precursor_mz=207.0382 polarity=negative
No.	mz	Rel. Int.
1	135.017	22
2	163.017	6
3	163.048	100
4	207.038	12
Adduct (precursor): [M-H]-
Top-ranked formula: C7H7F3N2O2
Annotated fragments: 163.048 C6H6F3N2-, 135.017 C4H2F3N2-
MS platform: Orbitrap ID-X
Which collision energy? NCE 15
